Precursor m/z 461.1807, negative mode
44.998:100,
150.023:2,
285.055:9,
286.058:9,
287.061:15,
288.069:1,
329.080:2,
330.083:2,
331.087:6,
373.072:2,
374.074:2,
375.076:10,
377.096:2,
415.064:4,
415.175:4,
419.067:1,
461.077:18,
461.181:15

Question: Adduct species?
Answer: [M+HCOO]-
Question: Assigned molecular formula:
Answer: C23H28O7
Question: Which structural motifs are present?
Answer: alcohol, benzene ring
Question: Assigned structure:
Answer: CCc1ccc(C2OC(CO)C(O)C(O)C2O)cc1Cc1ccc2c(c1)OCCO2
Question: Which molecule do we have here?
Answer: Licogliflozin
Question: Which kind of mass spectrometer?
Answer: Orbitrap ID-X
Question: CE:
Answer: stepped or merged NCE 15/20/60
